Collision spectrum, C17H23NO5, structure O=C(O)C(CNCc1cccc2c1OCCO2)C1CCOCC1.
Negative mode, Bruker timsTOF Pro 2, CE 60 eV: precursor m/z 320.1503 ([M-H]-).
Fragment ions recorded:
79.019 10
91.019 42
92.027 41
107.014 7
107.050 3
108.022 5
109.030 36
134.037 3
135.045 100
